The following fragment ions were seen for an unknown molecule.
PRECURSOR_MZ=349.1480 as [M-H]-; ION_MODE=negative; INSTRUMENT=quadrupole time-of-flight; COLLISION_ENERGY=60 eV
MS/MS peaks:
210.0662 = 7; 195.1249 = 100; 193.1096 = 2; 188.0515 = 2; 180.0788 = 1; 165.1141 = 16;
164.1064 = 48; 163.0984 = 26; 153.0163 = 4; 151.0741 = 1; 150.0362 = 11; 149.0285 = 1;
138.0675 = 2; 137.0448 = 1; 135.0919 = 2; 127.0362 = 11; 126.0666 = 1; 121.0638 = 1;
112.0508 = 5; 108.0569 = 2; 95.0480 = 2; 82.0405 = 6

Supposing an [M-H]- ion, M works out to 349.1480 + 1.0073 = 350.1553 Da.
61 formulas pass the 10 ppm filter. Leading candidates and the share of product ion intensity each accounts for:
C17H20F2N4O2 -0.4 ppm, 99%
C10H20F2N10S -2.4 ppm, 100%
C12H18N10O3 -3.0 ppm, 100%
C10H17F3N10O +4.0 ppm, 100%
Fragments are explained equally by C17H20F2N4O2 and C12H18N10O3; identified formula C17H20F2N4O2 (-0.4 ppm, RDBE 9).
Interpreting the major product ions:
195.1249 C9H15N4O-, loss of C8H4F2O
165.1141 C8H13N4-, loss of C9H6F2O2
163.0984 C8H11N4-, loss of C9H8F2O2
153.0163 C8H3F2O-, loss of C9H16N4O
150.0362 C8H5FNO-, loss of C9H14FN3O
127.0362 C7H5F2-, loss of C10H14N4O2
112.0508 C4H6N3O-, loss of C13H13F2NO
82.0405 C3H4N3-, loss of C14H15F2NO2
Conclusion: 2-(2,6-difluorophenyl)-1-{2-[3-(methoxymethyl)-1H-1,2,4-triazol-5-yl]piperidin-1-yl}ethan-1-one, C17H20F2N4O2, COCc1n[nH]c(C2CCCCN2C(=O)Cc2c(F)cccc2F)n1.
